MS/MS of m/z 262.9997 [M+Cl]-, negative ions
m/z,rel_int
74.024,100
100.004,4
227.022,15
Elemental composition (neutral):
C9H9ClN2O3
Any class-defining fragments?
74.024 = glycinate
Identify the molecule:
2-{[(3-chlorophenyl)carbamoyl]amino}acetic acid
Canonical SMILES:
O=C(O)CNC(=O)Nc1cccc(Cl)c1
MS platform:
Orbitrap ID-X
Energy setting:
NCE 20%
